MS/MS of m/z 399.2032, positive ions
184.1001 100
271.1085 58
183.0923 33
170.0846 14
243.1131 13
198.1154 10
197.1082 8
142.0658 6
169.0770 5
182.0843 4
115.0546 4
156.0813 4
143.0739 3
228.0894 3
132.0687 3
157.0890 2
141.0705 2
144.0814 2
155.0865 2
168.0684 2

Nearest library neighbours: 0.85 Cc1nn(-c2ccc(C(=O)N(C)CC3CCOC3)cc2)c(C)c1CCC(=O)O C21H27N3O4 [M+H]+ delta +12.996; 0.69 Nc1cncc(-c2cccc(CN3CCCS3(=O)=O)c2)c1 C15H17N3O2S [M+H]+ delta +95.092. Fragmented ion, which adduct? [M+H]+. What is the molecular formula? C21H26N4O4. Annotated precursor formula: C21H27N4O4+. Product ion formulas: 271.1085 C15H15N2O3+; 184.1001 C12H12N2+; 183.0923 C12H11N2+. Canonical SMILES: CNC(=O)C1CCCN1C(=O)c1ccc(-n2nc(C)c(CCC(=O)O)c2C)cc1. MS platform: Bruker timsTOF Pro 2. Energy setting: 60 eV. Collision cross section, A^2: 201.7.
